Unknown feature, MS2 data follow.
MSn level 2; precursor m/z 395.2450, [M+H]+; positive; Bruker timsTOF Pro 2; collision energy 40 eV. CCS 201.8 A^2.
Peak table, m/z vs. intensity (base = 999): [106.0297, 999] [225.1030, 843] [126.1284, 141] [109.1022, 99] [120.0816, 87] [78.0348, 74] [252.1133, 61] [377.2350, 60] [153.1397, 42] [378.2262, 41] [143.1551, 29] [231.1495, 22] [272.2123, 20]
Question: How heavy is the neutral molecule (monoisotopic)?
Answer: 394.2369
Question: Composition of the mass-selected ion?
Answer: C23H31N4O2+
Question: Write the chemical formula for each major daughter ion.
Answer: 225.1030 C14H13N2O+, 126.1284 C8H16N+, 106.0297 C6H4NO+
Question: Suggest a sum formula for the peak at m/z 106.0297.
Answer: C6H4NO+
Question: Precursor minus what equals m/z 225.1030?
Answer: C9H18N2O
Question: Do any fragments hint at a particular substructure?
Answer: 120.0816 = phenylalanine immonium
Question: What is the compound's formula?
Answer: C23H30N4O2
Question: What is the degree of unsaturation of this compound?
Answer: 11
Question: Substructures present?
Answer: amide, primary amine, benzene ring, pyridine
Question: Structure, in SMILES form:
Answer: NCC(NC(=O)C(Cc1ccccc1)NC(=O)c1cccnc1)C1CCCCC1
